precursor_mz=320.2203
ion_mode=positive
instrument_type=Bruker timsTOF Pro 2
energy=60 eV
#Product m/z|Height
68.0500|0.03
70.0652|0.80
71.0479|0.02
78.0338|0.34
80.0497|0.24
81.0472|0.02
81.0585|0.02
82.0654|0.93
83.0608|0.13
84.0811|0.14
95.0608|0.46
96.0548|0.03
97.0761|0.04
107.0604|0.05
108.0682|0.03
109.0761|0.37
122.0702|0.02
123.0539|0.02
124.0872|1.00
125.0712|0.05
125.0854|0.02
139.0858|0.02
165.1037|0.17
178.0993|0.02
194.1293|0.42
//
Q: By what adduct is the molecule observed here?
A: [M+H]+
Q: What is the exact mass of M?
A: 319.2121
Q: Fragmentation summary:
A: 194.1293 C10H16N3O+; 124.0872 C6H10N3+; 95.0608 C5H7N2+; 82.0654 C5H8N+; 70.0652 C4H8N+
Q: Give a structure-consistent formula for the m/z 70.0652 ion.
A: C4H8N+
Q: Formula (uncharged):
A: C15H25N7O
Q: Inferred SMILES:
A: n1nc(CN2CCCC2c2noc(C(C)C)n2)n(CCCC)n1
